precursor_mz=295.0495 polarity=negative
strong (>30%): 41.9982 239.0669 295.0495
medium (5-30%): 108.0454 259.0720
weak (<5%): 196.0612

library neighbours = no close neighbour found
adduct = [M+Cl]-
neutral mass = 260.0808
formula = C10H13FN2O5
precursor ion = C10H13ClFN2O5-
diagnostic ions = 41.9982 = cyanate
smiles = CC1(F)C(O)C(CO)OC1n1ccc(=O)[nH]c1=O
instrument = Orbitrap ID-X
collision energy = stepped or merged NCE 15/20/60
